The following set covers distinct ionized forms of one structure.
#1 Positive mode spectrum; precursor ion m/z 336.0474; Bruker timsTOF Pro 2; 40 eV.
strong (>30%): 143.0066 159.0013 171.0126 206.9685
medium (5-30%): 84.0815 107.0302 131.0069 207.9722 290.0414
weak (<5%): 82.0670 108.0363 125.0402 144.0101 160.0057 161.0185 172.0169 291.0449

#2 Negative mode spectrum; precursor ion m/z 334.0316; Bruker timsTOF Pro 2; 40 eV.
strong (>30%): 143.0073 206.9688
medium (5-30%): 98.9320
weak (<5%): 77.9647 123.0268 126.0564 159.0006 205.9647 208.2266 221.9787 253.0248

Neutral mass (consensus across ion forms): 335.0401 from 336.0474 as [M+H]+, 335.0389 from 334.0316 as [M-H]-
{"formula": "C13H15ClFNO4S", "fragments": "from the [M+H]+ precursor, 290.0414 C12H14ClFNO2S+, 206.9685 C7H5ClFO2S+, 143.0066 C7H5ClF+, 131.0069 C6H5ClF+, 107.0302 C7H4F+", "smiles": "O=S(=O)(c1cc(C)c(F)cc1Cl)N1CCCCC1C(=O)O", "name": "1-(2-chloro-4-fluoro-5-methylbenzenesulfonyl)piperidine-2-carboxylic acid"}
